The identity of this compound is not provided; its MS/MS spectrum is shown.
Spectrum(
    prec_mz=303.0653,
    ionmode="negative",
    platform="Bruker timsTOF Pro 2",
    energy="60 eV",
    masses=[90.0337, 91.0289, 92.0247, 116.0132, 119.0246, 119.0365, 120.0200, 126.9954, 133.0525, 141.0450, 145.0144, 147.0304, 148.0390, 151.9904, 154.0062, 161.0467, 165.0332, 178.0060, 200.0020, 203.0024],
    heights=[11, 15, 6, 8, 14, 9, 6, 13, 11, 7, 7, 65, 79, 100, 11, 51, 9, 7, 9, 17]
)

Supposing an [M-H]- ion, M works out to 303.0653 + 1.0073 = 304.0726 Da.
Elemental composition C14H13ClN4O2 (-0.4 ppm, RDBE 10), picked from 68 formulas within 10 ppm.
Taking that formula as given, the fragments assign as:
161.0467 C7H5N4O-, loss of C7H7ClO
151.9904 C7H3ClNO-, loss of C7H9N3O
147.0304 C6H3N4O-, loss of C8H9ClO
126.9954 C6H4ClO-, loss of C8H8N4O
119.0246 C6H3N2O-, loss of C8H9ClN2O
Fragmentation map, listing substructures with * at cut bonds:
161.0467 *CNc1ncnc2onc(C)c12
151.9904 *NCc1cc(Cl)ccc1O*
147.0304 *Nc1ncnc2onc(C)c12
126.9954 *Oc1ccc(Cl)cc1*
Correct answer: COc1ccc(Cl)cc1CNc1ncnc2onc(C)c12 with formula C14H13ClN4O2
